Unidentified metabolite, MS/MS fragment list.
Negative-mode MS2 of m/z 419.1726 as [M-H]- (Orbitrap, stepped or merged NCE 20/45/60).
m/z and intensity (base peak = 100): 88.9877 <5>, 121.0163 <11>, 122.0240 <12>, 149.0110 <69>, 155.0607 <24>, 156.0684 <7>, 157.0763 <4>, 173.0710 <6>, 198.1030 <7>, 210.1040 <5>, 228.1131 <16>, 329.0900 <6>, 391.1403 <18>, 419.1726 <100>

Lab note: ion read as [M-H]-, so M = 419.1726 + 1.0073 = 420.1799 Da.
Candidates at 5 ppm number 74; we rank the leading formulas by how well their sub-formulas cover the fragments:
C23H24N4O4 +0.3 ppm, 100%
C14H26FN8O4P 0.0 ppm, 97%
C13H22F2N10O4 +1.2 ppm, 97%
C18H27F3N4O2S -1.9 ppm, 97%
C20H25FN4O5 -2.4 ppm, 97%
Formula C23H24N4O4 matches the most product ion signal (+0.3 ppm, 14 rings plus double bonds).
The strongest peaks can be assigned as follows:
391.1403 C21H19N4O4-, loss of ethylene (C2H4)
228.1131 C13H14N3O-, loss of C10H9NO3
198.1030 C12H12N3-, loss of C11H11NO4
155.0607 C10H7N2-, loss of C13H16N2O4
122.0240 C6H4NO2-, loss of C17H19N3O2
All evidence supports C23H24N4O4 with the connectivity O=C(Cn1cc(-c2ccccc2)c(N2CCOCC2)n1)Nc1ccc2c(c1)OCCO2.
